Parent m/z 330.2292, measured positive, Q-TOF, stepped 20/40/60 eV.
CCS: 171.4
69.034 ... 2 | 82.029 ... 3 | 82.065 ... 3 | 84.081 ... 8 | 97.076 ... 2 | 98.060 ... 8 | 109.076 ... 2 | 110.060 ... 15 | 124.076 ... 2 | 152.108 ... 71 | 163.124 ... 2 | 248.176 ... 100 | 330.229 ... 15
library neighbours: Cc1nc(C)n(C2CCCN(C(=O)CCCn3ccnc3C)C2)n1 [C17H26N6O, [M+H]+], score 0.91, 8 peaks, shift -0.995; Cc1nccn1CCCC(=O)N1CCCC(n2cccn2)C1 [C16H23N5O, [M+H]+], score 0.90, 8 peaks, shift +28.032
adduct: [M+H]+
formula: C18H27N5O
smiles: Cc1cc(C)n(CC2CCCN2C(=O)CCCn2ccnc2C)n1
name: 1-{2-[(3,5-dimethyl-1H-pyrazol-1-yl)methyl]pyrrolidin-1-yl}-4-(2-methyl-1H-imidazol-1-yl)butan-1-one
